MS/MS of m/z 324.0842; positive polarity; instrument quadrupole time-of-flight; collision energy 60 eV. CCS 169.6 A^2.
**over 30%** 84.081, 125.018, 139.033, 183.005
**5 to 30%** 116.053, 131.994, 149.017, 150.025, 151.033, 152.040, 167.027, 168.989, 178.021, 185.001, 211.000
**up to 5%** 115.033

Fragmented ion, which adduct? [M+H]+. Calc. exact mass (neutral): 323.0762. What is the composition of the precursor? C14H18N3O2S2+. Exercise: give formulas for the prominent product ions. 211.000 C8H7N2OS2+, 183.005 C7H7N2S2+, 168.989 C6H5N2S2+, 152.040 C7H8N2S+, 151.033 C7H7N2S+, 139.033 C6H7N2S+, 125.018 C5H5N2S+, 84.081 C5H10N+. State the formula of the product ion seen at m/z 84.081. C5H10N+. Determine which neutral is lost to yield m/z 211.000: C6H11NO. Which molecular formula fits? C14H17N3O2S2. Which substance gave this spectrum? 3-[({3-methyl-5-oxo-5H-[1,3]thiazolo[3,2-a]pyrimidin-7-yl}methyl)sulfanyl]azepan-2-one. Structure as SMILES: Cc1csc2nc(CSC3CCCCNC3=O)cc(=O)n12.
